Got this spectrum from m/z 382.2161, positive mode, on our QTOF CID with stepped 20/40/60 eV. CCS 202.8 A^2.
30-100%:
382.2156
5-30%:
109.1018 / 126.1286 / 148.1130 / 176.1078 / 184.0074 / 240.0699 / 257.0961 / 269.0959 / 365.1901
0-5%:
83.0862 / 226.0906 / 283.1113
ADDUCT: [M+H]+
FORMULA: C19H31N3O3S
GROUPS: amide; primary amine; sulfonamide; benzene ring
SMILES: CCN(CC)C(=O)c1ccc(S(=O)(=O)NC(CN)C2CCCCC2)cc1
